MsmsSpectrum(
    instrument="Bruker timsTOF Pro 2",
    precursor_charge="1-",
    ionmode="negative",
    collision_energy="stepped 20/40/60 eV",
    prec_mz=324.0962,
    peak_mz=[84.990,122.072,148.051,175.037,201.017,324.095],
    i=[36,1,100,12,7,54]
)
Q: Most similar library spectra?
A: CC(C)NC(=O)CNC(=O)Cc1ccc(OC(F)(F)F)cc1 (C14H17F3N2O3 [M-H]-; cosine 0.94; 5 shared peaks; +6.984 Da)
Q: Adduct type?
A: [M-H]-
Q: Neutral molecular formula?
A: C15H14F3N3O2
Q: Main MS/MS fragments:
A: 201.017 C9H4F3O2-; 175.037 C8H6F3O-; 148.051 C7H6N3O-; 84.990 CF3O-
Q: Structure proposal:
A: O=C(Cc1cccc(OC(F)(F)F)c1)Nc1cc(C2CC2)n[nH]1
Q: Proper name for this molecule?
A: N-(3-cyclopropyl-1H-pyrazol-5-yl)-2-[3-(trifluoromethoxy)phenyl]acetamide
